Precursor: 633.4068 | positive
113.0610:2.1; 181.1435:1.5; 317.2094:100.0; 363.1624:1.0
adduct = [2M+H]+
formula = C16H24N6O
precursor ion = C32H49N12O2+
fragments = 317.2094 C16H25N6O+
groups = amide, pyrazole
name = 3-(1-methyl-1H-pyrazol-4-yl)-N-[3-(propan-2-yl)-5H,6H,7H,8H-[1,2,4]triazolo[4,3-a]pyridin-6-yl]propanamide
smiles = CC(C)c1nnc2n1CC(NC(=O)CCc1cnn(C)c1)CC2
instrument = Bruker timsTOF Pro 2
collision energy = 40 eV
ccs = 240.3
